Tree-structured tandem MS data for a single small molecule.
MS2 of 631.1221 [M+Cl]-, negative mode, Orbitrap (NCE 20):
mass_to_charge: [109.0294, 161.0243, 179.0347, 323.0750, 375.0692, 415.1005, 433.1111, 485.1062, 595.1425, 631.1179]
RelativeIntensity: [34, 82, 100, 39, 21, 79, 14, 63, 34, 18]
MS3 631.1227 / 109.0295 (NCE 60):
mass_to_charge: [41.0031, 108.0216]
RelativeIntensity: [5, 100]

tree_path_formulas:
C30H28ClO13-, minus C24H23ClO11 gives C6H5O2-
Which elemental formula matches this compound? C30H28O13
What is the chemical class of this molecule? Saccharolipids
Molecular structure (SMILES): O=C1C=CC(O)(C=CC(=O)OCC2OC(Oc3ccc(O)cc3)C(O)C(OC(=O)C=CC3(O)C=CC(=O)C=C3)C2O)C=C1
